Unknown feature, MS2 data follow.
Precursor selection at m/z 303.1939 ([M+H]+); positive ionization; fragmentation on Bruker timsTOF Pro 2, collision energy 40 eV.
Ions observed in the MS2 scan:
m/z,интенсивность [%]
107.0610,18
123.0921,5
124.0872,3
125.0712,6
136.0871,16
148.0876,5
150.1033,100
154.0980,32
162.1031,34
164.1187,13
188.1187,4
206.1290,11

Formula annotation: C15H22N6O. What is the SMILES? Cc1cc(C)nc(N2CCOC(Cn3nc(C)nc3C)C2)n1.
